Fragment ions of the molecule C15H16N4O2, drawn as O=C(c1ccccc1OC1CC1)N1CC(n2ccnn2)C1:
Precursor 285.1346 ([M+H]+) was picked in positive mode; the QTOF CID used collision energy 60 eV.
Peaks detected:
above 30% of base peak | 77.0394, 91.0546, 105.0703, 115.0547
5-30% | 82.0659, 103.0547, 105.0339, 121.0289
